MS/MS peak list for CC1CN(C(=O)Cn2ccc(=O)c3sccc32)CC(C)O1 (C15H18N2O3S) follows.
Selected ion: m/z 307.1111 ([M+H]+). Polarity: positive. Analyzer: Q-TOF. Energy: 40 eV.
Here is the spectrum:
strong (>30%): 128.1077 [C7H14NO+]
medium (5-30%): 96.0812 [C6H10N+] 110.0971 [C7H12N+] 114.0919 [C6H12NO+] 164.0173 [C8H6NOS+] 165.0246 [C8H7NOS+] 192.0120 [C9H6NO2S+] 307.1126 [C15H19N2O3S+]
weak (<5%): 70.0659 [C4H8N+] 84.0815 [C5H10N+] 86.0607 [C4H8NO+] 86.0967 [C5H12N+] 100.1121 [C6H14N+] 136.0227 [C7H6NS+]
